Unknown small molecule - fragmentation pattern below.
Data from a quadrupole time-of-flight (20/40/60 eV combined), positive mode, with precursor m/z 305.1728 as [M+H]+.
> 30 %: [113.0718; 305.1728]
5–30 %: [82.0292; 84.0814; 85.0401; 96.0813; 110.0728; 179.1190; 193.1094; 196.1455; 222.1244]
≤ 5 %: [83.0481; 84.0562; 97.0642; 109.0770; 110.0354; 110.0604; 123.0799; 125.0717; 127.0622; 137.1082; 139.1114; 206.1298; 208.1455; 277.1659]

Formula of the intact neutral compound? C14H20N6O2
Any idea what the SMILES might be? CCn1cc(OC2CCCC2NC(=O)c2cnnn2C)cn1
